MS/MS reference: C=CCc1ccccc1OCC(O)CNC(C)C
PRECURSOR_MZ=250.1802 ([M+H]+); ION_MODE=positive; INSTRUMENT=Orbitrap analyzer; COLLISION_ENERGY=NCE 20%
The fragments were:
56.0495|68
72.0807|256
74.0600|159
98.0964|120
116.1070|459
145.0647|23
147.0805|47
173.0963|150
208.1334|32
232.1697|29
250.1804|999
